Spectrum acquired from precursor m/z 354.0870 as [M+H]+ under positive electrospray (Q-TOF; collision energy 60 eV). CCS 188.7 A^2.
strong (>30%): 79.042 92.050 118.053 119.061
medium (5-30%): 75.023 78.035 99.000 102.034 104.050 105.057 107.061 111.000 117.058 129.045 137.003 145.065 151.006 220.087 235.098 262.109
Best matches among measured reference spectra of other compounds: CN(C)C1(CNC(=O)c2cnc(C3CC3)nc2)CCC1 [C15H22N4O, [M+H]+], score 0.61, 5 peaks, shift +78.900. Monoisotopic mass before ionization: 353.0792. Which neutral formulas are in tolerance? C9H20FNO10S (+1.5 ppm), C16H12ClN7O (+1.5 ppm), C10H16FN5O6S (-2.3 ppm), C11H12ClF4N7 (+5.2 ppm), C9H17ClN7O4P (+8.2 ppm); 109 CHNOPSFCl formulas within 10 ppm. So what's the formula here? C16H12ClN7O. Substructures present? benzene ring, pyridine, aryl chloride. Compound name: 2-[(1-{[3-(4-chlorophenyl)-1,2,4-oxadiazol-5-yl]methyl}-1H-1,2,3,4-tetrazol-5-yl)methyl]pyridine. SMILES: c1ccnc(Cc2nnnn2Cc2nc(-c3ccc(Cl)cc3)no2)c1.
